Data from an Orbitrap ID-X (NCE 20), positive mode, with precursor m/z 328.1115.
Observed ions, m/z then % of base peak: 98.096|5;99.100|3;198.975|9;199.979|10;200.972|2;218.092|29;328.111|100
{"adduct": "[M+H]+", "neutral_mass": "327.1041", "formula": "C17H17N3O2S", "groups": "methoxy, benzene ring, thiophene, pyrimidine", "smiles": "COc1cc2ncnc(N3CCc4sccc4C3)c2cc1OC"}
